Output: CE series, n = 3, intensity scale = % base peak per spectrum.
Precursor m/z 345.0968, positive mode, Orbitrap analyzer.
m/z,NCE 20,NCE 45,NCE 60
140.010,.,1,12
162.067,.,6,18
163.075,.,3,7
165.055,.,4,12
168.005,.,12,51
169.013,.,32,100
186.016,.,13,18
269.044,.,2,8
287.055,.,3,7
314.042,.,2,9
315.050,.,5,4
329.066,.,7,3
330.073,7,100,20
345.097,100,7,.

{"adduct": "[M+H]+", "fragments": "330.073 C17H14O7+, 165.055 C9H9O3+", "formula": "C18H16O7", "class": "Flavonoids / O-methylated flavonoids", "smiles": "c1(O)c(OC)c(O)cc2oc(-c3ccc(OC)c(OC)c3)cc(=O)c12", "name": "Eupatilin", "main_family": "Asteraceae"}
